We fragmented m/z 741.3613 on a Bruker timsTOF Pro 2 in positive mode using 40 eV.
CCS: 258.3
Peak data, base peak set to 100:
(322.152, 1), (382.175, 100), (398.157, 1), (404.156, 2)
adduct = [2M+Na]+
formula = C19H25N3O4
smiles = C1Cc2ccccc2N(CC(=O)N2CCN(C(C)CC(=O)O)CC2)C1=O
